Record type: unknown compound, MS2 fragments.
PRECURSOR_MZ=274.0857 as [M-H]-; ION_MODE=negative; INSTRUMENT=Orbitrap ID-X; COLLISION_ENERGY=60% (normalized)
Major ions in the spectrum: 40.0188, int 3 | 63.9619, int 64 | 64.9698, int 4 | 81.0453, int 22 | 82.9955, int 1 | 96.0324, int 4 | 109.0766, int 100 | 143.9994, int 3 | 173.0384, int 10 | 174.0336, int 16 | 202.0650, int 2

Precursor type [M-H]-; M(neutral) = 274.0857 + 1.0073 = 275.0930 Da.
Filtering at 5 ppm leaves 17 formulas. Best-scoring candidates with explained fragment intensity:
C11H10FN7O -0.4 ppm, 68%
C13H14ClN5 -2.9 ppm, 56%
C10H17N3O4S -3.6 ppm, 100%
C8H11F2N7O2 -4.6 ppm, 68%
For C10H17N3O4S, m/z 63.9619 corresponds to O2S-; C11H10FN7O offers no such fragment.
Highest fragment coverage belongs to C10H17N3O4S, which deviates by -3.6 ppm and has RDBE 4.
Interpretation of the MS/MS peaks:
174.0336 C5H8N3O2S-, loss of C5H8O2
173.0384 C6H9N2O2S-, loss of C4H7NO2
109.0766 C6H9N2-, loss of C4H7NO4S
81.0453 C4H5N2-, loss of C6H11NO4S
63.9619 O2S-, loss of C10H16N3O2
Identified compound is (2S)-2-(N-methyl-1-ethyl-2-methyl-1H-imidazole-4-sulfonamido)propanoic acid; C10H17N3O4S; CCn1cc(S(=O)(=O)N(C)C(C)C(=O)O)nc1C
